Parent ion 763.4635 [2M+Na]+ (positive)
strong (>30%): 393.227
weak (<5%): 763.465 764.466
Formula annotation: C21H30N4O2. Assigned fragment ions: 393.227 C21H30N4NaO2+. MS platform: Bruker timsTOF Pro 2. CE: 20 eV. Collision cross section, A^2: 284.1.
